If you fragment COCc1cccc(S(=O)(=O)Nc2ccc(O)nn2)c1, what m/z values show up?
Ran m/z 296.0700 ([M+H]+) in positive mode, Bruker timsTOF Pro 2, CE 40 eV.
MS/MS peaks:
peak_mz | norm. int. [%] | ion
77.0397 | 20 | C6H5+
89.0394 | 100 | C7H5+
91.0547 | 12 | C7H7+
104.0501 | 7 | 
111.0428 | 14 | 
119.0614 | 43 | 
121.0657 | 18 | C8H9O+
131.0617 | 7 | 
143.0738 | 23 | 
145.0775 | 16 | 
148.0878 | 10 | 
155.0613 | 11 | 
171.0800 | 7 | 
185.0595 | 9 | 
188.0826 | 23 | 
198.0671 | 30 | 
199.0748 | 33 | 
200.0825 | 24 | 
214.0622 | 8 | 
216.0778 | 50 | 
